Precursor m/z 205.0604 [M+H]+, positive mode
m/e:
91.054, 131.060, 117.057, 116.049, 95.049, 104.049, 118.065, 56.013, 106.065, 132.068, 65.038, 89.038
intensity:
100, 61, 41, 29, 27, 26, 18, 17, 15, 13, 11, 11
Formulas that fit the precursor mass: C7H12ClF3O (+1.2 ppm), C10H8N2O3 (-1.8 ppm), C6H12F3O2P (+2.1 ppm), C5H8F4N2O2 (+4.6 ppm); 6 CHNOPSFCl formulas within 5 ppm
Chemical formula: C10H8N2O3
Precursor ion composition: C10H9N2O3+
Neutral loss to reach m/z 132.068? C2HO3
Identify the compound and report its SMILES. O=C(O)c1ccc(-n2cc[nH]c2=O)cc1
MS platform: Orbitrap ID-X
Energy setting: 60% (normalized)
